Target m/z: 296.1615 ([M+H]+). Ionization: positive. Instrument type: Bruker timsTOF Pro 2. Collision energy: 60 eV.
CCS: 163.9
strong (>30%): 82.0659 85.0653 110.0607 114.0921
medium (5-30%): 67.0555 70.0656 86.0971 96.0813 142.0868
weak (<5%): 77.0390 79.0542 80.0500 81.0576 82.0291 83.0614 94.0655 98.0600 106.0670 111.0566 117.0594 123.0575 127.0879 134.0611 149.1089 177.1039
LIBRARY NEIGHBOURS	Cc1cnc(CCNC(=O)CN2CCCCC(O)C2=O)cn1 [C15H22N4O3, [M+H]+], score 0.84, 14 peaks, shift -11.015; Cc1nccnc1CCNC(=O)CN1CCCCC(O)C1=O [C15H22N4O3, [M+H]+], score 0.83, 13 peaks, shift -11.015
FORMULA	C14H21N3O4
FRAGMENTS	114.0921 C6H12NO+; 110.0607 C6H8NO+; 85.0653 C5H9O+; 82.0659 C5H8N+; 70.0656 C4H8N+
SMILES	C(=O)(CN1CCCCC(O)C1=O)NCc1cnc(CC)o1
